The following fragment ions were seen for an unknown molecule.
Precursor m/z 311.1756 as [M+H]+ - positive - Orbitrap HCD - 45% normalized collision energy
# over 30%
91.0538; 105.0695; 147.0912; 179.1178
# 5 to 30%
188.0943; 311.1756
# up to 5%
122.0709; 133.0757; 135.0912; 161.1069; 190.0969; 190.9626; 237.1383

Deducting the [M+H]+ adduct from the precursor gives 311.1756 - 1.0073 = 310.1683 Da.
Accurate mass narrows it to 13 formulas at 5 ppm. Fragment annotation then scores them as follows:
C19H22N2O2 +0.6 ppm, 97%
C12H22N8S -1.6 ppm, 77%
C16H23FN2O3 -3.1 ppm, 96%
C14H23ClN6 +3.4 ppm, 98%
Fragment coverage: C19H22N2O2 equals C14H23ClN6. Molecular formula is C19H22N2O2 (+0.6 ppm, RDBE 10).
Given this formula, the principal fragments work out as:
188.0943 C11H12N2O+, loss of C8H11O
179.1178 C10H15N2O+, loss of C9H8O
147.0912 C9H11N2+, loss of C10H12O2
105.0695 C8H9+, loss of C11H14N2O2
91.0538 C7H7+, loss of C12H16N2O2; benzyl/tropylium
These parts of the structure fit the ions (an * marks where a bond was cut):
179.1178 *Nc1ccccc1N1CCOCC1
105.0695 *CCc1ccccc1
91.0538 *Cc1ccccc1
Everything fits O=C(CCc1ccccc1)Nc1ccccc1N1CCOCC1, a C19H22N2O2 molecule.
